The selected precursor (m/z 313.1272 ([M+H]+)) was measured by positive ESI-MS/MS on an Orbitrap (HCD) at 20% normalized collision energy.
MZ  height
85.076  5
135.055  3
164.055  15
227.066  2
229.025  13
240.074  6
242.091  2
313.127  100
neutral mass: 312.1198
formula: C14H15F3N4O
fragments: 240.074 C11H9F3N3+; 85.076 C4H9N2+
smiles: CCNC(=O)CN(C)c1nc(C(F)(F)F)nc2ccccc12
